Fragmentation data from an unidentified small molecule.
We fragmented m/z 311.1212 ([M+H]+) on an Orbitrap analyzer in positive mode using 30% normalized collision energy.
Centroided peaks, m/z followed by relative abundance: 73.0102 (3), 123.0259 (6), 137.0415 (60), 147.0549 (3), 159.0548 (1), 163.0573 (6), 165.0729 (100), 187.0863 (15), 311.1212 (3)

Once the [M+H]+ adduct is accounted for, M = 311.1212 - 1.0073 = 310.1139 Da.
Considering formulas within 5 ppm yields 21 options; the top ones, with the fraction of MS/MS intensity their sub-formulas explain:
C18H18N2OS -0.2 ppm, 100%
C8H16F2N8OS +1.1 ppm, 99%
C10H20ClFN6S -1.1 ppm, 96%
C15H19FN2O2S -3.9 ppm, 100%
C13H18F4N2S +4.0 ppm, 90%
Tied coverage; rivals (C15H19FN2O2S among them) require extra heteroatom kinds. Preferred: C18H18N2OS, -0.2 ppm, RDBE 11.
Annotated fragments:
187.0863 C11H11N2O+, loss of C7H8S
165.0729 C10H13S+, loss of C8H6N2O
163.0573 C10H11S+, loss of C8H8N2O
137.0415 C8H9S+, loss of C10H10N2O
123.0259 C7H7S+, loss of C11H12N2O
73.0102 C3H5S+, loss of C15H14N2O
These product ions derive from n1(CCCSc2ccc(C)cc2)cnc2ccccc2c1=O, molecular formula C18H18N2OS.
